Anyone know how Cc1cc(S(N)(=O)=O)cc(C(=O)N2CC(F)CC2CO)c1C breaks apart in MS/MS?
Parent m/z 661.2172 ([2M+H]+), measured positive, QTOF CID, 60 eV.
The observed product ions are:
212.039(999);102.072(76) C5H9FN+;214.033(46);331.113(45) C14H20FN2O4S+
Collision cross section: 234.0
